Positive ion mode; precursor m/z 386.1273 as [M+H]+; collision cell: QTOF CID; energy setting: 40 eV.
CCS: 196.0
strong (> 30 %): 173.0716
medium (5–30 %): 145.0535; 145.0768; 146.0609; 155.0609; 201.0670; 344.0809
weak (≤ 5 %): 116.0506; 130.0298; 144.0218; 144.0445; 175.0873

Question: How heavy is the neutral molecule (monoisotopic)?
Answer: 385.1193
Question: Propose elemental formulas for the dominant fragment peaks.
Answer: 173.0716 C10H9N2O+; 155.0609 C10H7N2+; 146.0609 C9H8NO+
Question: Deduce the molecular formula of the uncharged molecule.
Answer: C20H20ClN3O3
Question: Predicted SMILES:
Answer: CC(C)Oc1ccc(NC(=O)Cc2nn(C)c(=O)c3ccccc23)cc1Cl
Question: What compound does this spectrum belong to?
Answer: N-[3-chloro-4-(propan-2-yloxy)phenyl]-2-(3-methyl-4-oxo-3,4-dihydrophthalazin-1-yl)acetamide
